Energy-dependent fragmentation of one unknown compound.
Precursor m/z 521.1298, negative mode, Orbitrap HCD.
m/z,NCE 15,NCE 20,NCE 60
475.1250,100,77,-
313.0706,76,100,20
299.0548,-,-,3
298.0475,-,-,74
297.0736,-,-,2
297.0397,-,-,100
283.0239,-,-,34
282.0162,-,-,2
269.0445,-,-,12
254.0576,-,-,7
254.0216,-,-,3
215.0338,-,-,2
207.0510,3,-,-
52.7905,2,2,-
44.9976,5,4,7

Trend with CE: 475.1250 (C23H23O11-) dominant early, 297.0397 (C16H9O6-) dominant late.
Adduct: [M+HCOO]-
Fragments: 475.1250 C23H23O11-, 313.0706 C17H13O6-, 298.0475 C16H10O6-, 297.0397 C16H9O6-, 269.0445 C15H9O5-
Formula: C23H24O11
Class: Phenylpropanoids and polyketides / Flavonoids
Name: linaroside
Smiles: COc1ccc(-c2cc(=O)c3c(O)c(OC)c(OC4OC(CO)C(O)C(O)C4O)cc3o2)cc1
Reported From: Linaria sessilis, Linaria kokanica, Lantana camara and others
